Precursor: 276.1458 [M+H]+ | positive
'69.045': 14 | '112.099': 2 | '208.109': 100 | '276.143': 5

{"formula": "C13H17N5O2", "fragments": "208.109 C10H14N3O2+; 69.045 C3H5N2+", "smiles": "CCN1CCN(C(=O)c2ccon2)CC1c1ncc[nH]1", "name": "1-ethyl-2-(1H-imidazol-2-yl)-4-(1,2-oxazole-3-carbonyl)piperazine", "instrument": "Bruker timsTOF Pro 2", "collision_energy": "20 eV", "ccs": "157.7"}
